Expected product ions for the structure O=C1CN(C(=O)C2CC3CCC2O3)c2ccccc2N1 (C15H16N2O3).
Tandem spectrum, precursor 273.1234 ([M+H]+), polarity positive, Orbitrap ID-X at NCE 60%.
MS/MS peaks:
53.038 13 C4H5+
67.054 16 C5H7+
69.070 14 C5H9+
79.054 100 C6H7+
81.033 37 C5H5O+
95.049 19 C6H7O+
107.049 10 C7H7O+
119.060 74 C7H7N2+
121.076 12 C7H9N2+
147.055 51 C8H7N2O+
